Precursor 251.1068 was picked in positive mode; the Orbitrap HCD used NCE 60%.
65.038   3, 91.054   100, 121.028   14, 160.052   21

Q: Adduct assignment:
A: [M+H]+
Q: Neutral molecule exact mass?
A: 250.0994
Q: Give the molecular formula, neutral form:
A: C17H14O2
Q: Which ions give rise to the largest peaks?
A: 160.052 C10H8O2+, 91.054 C7H7+
Q: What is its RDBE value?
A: 11
Q: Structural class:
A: Organoheterocyclic compounds / Benzopyrans
Q: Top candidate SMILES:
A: O=c1cc(CCc2ccccc2)oc2ccccc12
Q: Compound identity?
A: 2-(2-Phenylethyl)chromone
